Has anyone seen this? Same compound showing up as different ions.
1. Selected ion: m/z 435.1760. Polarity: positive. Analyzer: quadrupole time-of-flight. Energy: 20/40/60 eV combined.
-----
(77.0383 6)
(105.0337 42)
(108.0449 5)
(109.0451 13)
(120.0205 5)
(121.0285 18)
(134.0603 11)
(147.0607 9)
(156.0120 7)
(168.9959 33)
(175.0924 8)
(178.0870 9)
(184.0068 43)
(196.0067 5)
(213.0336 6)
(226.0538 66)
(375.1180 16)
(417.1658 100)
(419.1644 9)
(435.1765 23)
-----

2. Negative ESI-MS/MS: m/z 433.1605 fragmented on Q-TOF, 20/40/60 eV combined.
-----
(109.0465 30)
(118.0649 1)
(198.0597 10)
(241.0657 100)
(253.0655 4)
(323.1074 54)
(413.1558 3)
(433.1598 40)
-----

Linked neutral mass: 434.1687 from 435.1760 as [M+H]+; 434.1678 from 433.1605 as [M-H]-
Formula: C22H27FN2O4S
Fragments: from the [M+H]+ precursor, 417.1658 C22H26FN2O3S+, 184.0068 C7H6NO3S+, 168.9959 C7H5O3S+, 121.0285 C7H5O2+, 105.0337 C7H5O+
Smiles: CC(C)NS(=O)(=O)c1cccc(C(=O)N2CCC(O)(Cc3ccccc3F)CC2)c1
